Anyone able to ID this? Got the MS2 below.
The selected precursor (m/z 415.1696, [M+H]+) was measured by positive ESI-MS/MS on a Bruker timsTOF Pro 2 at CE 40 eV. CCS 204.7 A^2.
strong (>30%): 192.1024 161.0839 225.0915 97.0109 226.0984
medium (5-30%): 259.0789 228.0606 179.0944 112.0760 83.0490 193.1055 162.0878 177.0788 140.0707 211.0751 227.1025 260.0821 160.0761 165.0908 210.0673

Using [M+H]+, the arithmetic 415.1696 - 1.0073 gives 414.1623 Da for M.
The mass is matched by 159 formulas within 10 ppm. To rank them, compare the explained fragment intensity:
C11H22F3N10O2P +1.5 ppm, 100%
C20H20F2N6O2 +1.8 ppm, 100%
C22H26N2O4S +2.4 ppm, 100%
Tied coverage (C22H26N2O4S / C20H20F2N6O2). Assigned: C22H26N2O4S | +2.4 ppm | RDBE 11
Candidate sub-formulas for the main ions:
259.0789 C15H15O2S+, loss of C7H12N2O2
228.0606 C14H12OS+, loss of C8H15N2O3
192.1024 C11H14NO2+, loss of C11H13NO2S
161.0839 C10H11NO+, loss of C12H16NO3S
97.0109 C5H5S+, loss of C17H22N2O4
Spectrum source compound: COc1cc2c(cc1OC)C(c1cccs1)N(C(=O)CNC(=O)C1CCC1)CC2, C22H26N2O4S.
